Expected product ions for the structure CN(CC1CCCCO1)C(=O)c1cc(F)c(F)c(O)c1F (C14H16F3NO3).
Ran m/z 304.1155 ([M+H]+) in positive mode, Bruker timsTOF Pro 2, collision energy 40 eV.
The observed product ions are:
>30% at m/z 175.001 [C7H2F3O2+].
5-30% at m/z 79.055 [C6H7+] / 81.070 [C6H9+] / 119.010 [C5H2F3+] / 147.005 [C6H2F3O+] / 206.043 [C8H7F3NO2+].
<5% at m/z 152.017 / 220.024.
Collision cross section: 163.9
